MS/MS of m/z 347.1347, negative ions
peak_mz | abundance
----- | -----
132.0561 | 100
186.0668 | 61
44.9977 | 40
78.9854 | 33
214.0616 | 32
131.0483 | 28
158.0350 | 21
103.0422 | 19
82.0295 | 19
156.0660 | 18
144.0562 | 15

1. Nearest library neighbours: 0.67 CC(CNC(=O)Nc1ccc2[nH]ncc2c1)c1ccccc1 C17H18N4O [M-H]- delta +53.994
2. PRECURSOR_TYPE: [M+HCOO]-
3. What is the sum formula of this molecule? C15H18N4O3
4. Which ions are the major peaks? 214.0616 C11H8N3O2-; 186.0668 C10H8N3O-; 158.0350 C8H4N3O-; 132.0561 C7H6N3-; 131.0483 C7H5N3-
5. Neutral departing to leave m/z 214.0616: C5H11NO3
6. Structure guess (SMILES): COCCN1CC(C(=O)Nc2ccc3[nH]ncc3c2)CC1=O
7. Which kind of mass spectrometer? Orbitrap ID-X
8. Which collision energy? NCE 60%
